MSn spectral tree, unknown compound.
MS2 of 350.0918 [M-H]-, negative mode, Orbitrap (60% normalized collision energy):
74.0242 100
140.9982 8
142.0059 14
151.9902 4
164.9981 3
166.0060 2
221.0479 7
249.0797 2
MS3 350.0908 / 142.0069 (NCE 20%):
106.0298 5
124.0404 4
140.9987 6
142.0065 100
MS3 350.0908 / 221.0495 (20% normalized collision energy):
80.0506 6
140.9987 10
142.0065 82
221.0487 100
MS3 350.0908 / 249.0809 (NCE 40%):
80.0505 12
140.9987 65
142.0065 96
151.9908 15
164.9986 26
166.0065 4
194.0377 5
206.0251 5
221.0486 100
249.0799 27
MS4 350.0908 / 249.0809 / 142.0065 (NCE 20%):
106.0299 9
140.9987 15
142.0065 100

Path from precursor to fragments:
C16H17ClN3O4-, minus C5H7NO3 gives C11H10ClN2O-
C16H17ClN3O4-, minus C3H3NO3 gives C13H14ClN2O-
1. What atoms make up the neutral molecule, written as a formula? C16H18ClN3O4
2. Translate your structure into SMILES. O=C(O)CNC(=O)CN1CCC(c2nc3cc(Cl)ccc3o2)CC1
